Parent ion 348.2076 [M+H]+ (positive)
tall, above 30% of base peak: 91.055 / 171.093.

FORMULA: C22H25N3O
PRECURSOR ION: C22H26N3O+
FRAGMENTS: 171.093 C11H11N2+; 91.055 C7H7+
DIAGNOSTIC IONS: 91.055 = benzyl/tropylium
SMILES: c1ccc(Cn2cc(CNCC3CCOC3c3ccccc3)cn2)cc1
INSTRUMENT: Bruker timsTOF Pro 2
COLLISION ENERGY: 40 eV
CCS: 186.0
